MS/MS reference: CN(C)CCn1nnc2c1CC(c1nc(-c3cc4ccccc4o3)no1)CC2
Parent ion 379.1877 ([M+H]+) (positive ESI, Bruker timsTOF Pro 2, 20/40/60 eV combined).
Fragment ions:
72.081 100 C4H10N+
379.188 81 C20H23N6O2+
165.139 36
120.081 26
122.097 25
351.181 23
70.065 9 C4H8N+
308.140 6
108.081 6
151.124 6
336.158 5
79.055 5
77.039 5 C6H5+
94.066 5
134.097 4
103.055 4
193.134 3
306.125 3
85.076 3
118.066 3
Ion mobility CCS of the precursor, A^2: 188.0
